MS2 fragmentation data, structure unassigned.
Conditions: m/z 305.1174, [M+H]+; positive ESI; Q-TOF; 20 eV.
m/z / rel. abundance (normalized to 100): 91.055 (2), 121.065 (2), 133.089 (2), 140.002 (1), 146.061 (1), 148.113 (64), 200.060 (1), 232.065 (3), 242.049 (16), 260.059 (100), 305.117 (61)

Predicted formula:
C15H17ClN4O
Top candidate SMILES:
CN(C)CC(NC(=O)c1ncncc1Cl)c1ccccc1
Library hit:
5-chloro-N-[2-(dimethylamino)-1-phenylethyl]pyrimidine-4-carboxamide
